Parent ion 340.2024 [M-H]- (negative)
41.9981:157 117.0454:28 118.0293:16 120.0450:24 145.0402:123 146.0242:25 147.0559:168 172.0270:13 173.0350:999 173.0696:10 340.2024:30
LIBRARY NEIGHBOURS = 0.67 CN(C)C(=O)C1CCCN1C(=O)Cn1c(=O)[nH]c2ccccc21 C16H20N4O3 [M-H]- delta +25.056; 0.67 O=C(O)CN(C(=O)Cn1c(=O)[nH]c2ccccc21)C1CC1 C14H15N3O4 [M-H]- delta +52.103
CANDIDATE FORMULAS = C12H31N5O4S (0.0 ppm), C10H25F2N9O2 (-0.7 ppm), C20H27N3O2 (-1.9 ppm), C15H27F4N3O (+1.9 ppm), C13H24FN9O (+2.6 ppm); 14 CHNOPSFCl formulas within 5 ppm
FORMULA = C20H27N3O2
DIAGNOSTIC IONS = 41.9981 = cyanate
SMILES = O=C1NCc2c(NC(=O)N3CCCC4(CCCCC4)CC3)cccc21
INSTRUMENT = Orbitrap ID-X
COLLISION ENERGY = NCE 60
